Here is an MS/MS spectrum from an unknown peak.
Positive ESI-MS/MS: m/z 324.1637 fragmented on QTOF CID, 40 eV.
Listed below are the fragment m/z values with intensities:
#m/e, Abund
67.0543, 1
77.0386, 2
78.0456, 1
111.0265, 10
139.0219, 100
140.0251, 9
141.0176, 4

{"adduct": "[M+H]+", "precursor_ion": "C17H26NO3S+", "fragments": "139.0219 C7H7OS+, 111.0265 C6H7S+", "formula": "C17H25NO3S", "rdbe": "6", "smiles": "CCOC1CC(O)C12CCN(C(=O)c1cc(C)sc1C)CC2"}
